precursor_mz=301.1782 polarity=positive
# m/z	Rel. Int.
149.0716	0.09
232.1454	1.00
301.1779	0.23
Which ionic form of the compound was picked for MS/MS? [M+H]+
Which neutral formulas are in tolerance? C14H25ClN4O (-2.6 ppm), C15H20N6O (+3.5 ppm), C11H25FN2O6 (+4.2 ppm), C12H26F2N2O2S (+8.7 ppm); 21 CHNOPSFCl formulas within 10 ppm
Q: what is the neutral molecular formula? C15H20N6O
Assign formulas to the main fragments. 232.1454 C13H18N3O+; 149.0716 C8H9N2O+
Q: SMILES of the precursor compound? O=C(c1cn2c(n1)CCCC2)N1CCCC1Cn1ccnn1
MS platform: Bruker timsTOF Pro 2
Collision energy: 20 eV
Collision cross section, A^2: 167.8
